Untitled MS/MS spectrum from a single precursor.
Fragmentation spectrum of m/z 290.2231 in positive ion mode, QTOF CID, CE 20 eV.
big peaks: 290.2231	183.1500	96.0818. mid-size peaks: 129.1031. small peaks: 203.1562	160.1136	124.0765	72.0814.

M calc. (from [M+H]+): 290.2231 - 1.0073 = 289.2158 Da
formula_candidates=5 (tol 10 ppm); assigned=C17H27N3O; error=+1.4 ppm; rdbe=6
Fragment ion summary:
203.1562 C13H19N2+, loss of C4H9NO
183.1500 C10H19N2O+, loss of C7H9N
129.1031 C6H13N2O+, loss of C11H15N
124.0765 C7H10NO+, loss of C10H18N2
96.0818 C6H10N+, loss of C11H18N2O
Putative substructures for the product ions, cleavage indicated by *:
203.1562 *CN1CCC(Nc2ccc(C)cc2)CC1
183.1500 *C1CCN(CC(=O)NCCC)CC1
124.0765 *C(=O)CN1CCC(*)CC1
96.0818 *CN1CCC(*)CC1
Note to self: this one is CCCNC(=O)CN1CCC(Nc2ccc(C)cc2)CC1, C17H27N3O.
Similar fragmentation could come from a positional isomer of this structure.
